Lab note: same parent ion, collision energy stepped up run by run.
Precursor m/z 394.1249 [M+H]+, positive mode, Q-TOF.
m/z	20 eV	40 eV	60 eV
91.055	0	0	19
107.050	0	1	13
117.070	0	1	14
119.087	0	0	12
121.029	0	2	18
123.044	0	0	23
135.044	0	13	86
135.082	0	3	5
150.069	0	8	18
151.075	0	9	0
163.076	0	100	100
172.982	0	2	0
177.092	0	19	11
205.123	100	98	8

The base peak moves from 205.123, C13H17O2+, at the lowest energy to 163.076, C10H11O2+, at the highest.
Fragments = 205.123 C13H17O2+; 177.092 C11H13O2+; 163.076 C10H11O2+; 135.044 C8H7O2+; 123.044 C7H7O2+; 121.029 C7H5O2+; 119.087 C9H11+; 117.070 C9H9+
Formula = C18H23N3O3S2
Smiles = C(C)(C)C(NC(=O)CSc1nnc(C)s1)c1ccc2c(c1)OCCCO2
